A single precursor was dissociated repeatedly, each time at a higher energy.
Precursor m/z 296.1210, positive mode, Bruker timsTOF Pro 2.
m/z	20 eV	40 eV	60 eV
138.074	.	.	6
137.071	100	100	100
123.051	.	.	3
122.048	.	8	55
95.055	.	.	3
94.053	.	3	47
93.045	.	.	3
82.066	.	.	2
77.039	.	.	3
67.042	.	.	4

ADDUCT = [M+H]+
FORMULA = C14H15F2N3O2
NAME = N-(3,5-difluoro-4-methoxyphenyl)-5-(propan-2-yl)-1H-pyrazole-3-carboxamide
SMILES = COc1c(F)cc(NC(=O)c2cc(C(C)C)[nH]n2)cc1F
